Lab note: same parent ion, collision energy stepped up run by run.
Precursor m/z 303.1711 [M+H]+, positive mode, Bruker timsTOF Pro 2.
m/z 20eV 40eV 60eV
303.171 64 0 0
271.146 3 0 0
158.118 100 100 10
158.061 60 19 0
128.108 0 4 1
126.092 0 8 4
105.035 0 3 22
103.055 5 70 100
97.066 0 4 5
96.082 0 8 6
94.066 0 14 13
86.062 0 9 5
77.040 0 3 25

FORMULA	C17H22N2O3
SMILES	COCC1CC(OC)CN1Cc1ncc(-c2ccccc2)o1
